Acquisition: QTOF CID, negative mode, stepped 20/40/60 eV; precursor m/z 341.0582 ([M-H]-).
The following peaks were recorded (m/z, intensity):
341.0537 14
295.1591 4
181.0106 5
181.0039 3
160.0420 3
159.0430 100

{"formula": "C15H13F3N2O2S", "smiles": "Cc1sc(C(N)=O)cc1NC(=O)Cc1ccc(C(F)(F)F)cc1"}
